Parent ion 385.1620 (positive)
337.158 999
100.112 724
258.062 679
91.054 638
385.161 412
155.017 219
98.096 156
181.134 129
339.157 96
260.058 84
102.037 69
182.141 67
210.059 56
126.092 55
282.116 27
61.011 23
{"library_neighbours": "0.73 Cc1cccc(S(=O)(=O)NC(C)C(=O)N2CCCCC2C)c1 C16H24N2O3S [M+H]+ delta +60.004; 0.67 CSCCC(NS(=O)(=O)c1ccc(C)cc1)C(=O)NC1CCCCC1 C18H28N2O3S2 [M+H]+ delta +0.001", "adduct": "[M+H]+", "neutral_mass": "384.1541", "formula": "C18H28N2O3S2", "precursor_ion": "C18H29N2O3S2+", "fragments": "337.158 C17H25N2O3S+; 258.062 C11H16NO2S2+; 155.017 C7H7O2S+; 100.112 C6H14N+; 91.054 C7H7+", "neutral_losses": "CH4S (methanethiol) to 337.158", "rdbe": "6", "smiles": "CSCCC(NS(=O)(=O)c1ccc(C)cc1)C(=O)N1CCC(C)CC1", "name": "4-methyl-N-[1-(4-methylpiperidin-1-yl)-4-(methylsulfanyl)-1-oxobutan-2-yl]benzene-1-sulfonamide", "instrument": "Bruker timsTOF Pro 2", "collision_energy": "stepped 20/40/60 eV", "ccs": "188.6"}
